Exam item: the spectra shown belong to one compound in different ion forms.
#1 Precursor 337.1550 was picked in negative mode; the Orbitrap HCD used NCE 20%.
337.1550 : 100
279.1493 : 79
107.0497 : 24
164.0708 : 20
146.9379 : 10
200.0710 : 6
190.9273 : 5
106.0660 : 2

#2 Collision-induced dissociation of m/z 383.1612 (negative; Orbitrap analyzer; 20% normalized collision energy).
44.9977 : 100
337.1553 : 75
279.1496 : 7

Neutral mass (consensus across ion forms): 338.1623 from 337.1550 as [M-H]-; 338.1630 from 383.1612 as [M+HCOO]-
- Proposed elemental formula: C20H22N2O3
- Fragment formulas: from the [M-H]- precursor, 279.1493 C18H19N2O-; 200.0710 C12H10NO2-; 164.0708 C9H10NO2-; 107.0497 C7H7O-
- Structure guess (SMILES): c1(OCC(=O)NCC2CC(=O)N(c3ccccc3)C2)ccccc1C
